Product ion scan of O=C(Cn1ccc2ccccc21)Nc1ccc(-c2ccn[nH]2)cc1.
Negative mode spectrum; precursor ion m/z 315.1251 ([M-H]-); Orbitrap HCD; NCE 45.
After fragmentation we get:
**> 30 %** 156.0449 [C10H6NO-]	158.0718 [C9H8N3-]	184.0510 [C10H6N3O-]
**5–30 %** 116.0501 [C8H6N-]	315.1247 [C19H15N4O-]
**≤ 5 %** 41.9981 [CNO-]	128.0501 [C9H6N-]	130.0658 [C9H8N-]
